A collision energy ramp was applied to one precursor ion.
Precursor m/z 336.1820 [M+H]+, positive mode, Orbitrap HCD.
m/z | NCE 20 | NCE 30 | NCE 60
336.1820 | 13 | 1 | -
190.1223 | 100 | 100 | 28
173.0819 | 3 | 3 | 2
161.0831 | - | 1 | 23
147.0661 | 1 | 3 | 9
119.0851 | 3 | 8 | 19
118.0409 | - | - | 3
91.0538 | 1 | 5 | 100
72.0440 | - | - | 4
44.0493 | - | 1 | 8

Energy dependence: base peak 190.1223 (C12H16NO+) at low CE -> 91.0538 (C7H7+) at high CE.
{"formula": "C19H21N5O", "smiles": "CCC(C(=O)NCCn1ccc(-c2cnccn2)n1)c1ccccc1"}
